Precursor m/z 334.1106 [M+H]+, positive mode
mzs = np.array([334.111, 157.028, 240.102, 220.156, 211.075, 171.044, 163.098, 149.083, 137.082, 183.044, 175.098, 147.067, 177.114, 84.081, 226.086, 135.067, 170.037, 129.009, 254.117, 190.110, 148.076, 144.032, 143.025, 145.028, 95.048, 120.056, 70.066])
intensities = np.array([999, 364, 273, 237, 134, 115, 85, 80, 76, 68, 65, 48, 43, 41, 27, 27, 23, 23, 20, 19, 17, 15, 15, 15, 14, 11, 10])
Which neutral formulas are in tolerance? C12H20ClN5O2S (+2.1 ppm), C10H19N7O2S2 (-2.5 ppm), C10H16FN7O3S (+4.2 ppm), C13H18F2N3O3P (-6.2 ppm); 66 CHNOPSFCl formulas within 10 ppm
Which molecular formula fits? C12H20ClN5O2S
MS2 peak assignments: 240.102 C10H15ClN5+; 220.156 C11H18N5+; 211.075 C9H12ClN4+
Substructure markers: 84.081 = tetrahydropyridinium (piperidine type)
Structure, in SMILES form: CCN(C1CCN(c2ncnc(N)c2Cl)CC1)S(C)(=O)=O
MS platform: Bruker timsTOF Pro 2
Which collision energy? stepped 20/40/60 eV
Collision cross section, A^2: 176.2
